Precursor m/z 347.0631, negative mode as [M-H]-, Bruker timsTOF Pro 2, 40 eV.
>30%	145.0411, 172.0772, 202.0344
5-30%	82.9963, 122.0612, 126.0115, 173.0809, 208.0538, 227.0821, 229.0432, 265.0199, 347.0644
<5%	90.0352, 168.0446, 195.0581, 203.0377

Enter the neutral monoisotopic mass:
348.0699
Report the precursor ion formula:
C17H16ClN2O2S-
Assigned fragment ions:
227.0821 C13H11N2O2-; 208.0538 C11H11ClNO-; 172.0772 C11H10NO-; 145.0411 C8H5N2O-; 82.9963 C4H3S-
Assign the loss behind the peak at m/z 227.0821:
C4H5ClS
Deduce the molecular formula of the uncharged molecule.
C17H17ClN2O2S
Structural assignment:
c1ccsc1CNC(=O)c1cc(NC(=O)C2CC2C)ccc1Cl
